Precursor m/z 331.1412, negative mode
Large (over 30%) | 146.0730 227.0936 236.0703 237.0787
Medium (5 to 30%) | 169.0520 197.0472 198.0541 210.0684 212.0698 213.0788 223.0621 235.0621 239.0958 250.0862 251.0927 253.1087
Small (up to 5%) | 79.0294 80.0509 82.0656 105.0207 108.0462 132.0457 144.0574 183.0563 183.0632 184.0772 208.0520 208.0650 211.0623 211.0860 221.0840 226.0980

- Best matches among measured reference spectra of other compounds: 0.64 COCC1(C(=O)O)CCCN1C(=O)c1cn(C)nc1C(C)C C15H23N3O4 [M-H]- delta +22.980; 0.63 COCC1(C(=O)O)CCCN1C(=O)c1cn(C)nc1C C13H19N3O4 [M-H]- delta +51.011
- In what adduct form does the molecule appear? [M-H]-
- Suggest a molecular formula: C16H20N4O4
- Calculate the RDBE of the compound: 9
- Which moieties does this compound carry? carboxylic acid, amide, methoxy, pyridine, pyrrolidine, pyrazole
- Best-matching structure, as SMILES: COCC1(C(=O)O)CCCN1C(=O)c1cnc2c(c1)c(C)nn2C
- Instrument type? Bruker timsTOF Pro 2
- Collision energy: 60 eV
- Collision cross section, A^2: 177.6
